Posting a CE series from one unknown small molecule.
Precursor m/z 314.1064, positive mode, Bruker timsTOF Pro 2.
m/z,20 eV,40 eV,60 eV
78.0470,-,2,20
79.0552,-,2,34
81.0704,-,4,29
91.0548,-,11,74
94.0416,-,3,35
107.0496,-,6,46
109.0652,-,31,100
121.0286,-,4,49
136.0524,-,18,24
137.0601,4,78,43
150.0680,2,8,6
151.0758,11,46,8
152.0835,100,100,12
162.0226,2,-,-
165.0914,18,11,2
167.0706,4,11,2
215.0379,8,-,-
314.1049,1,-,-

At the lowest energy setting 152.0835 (C9H12O2+) is the base peak; at the highest, 109.0652 (C7H9O+) is.
What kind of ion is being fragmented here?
[M+H]+
Assign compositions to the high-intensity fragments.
152.0835 C9H12O2+; 151.0758 C9H11O2+; 137.0601 C8H9O2+; 136.0524 C8H8O2+; 109.0652 C7H9O+; 107.0496 C7H7O+; 91.0548 C7H7+
Which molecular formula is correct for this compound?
C14H19NO5S
Structural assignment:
COc1cc(C)c(S(=O)(=O)CC(=O)NC2CC2)cc1OC
Title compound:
N-cyclopropyl-2-(4,5-dimethoxy-2-methylbenzenesulfonyl)acetamide
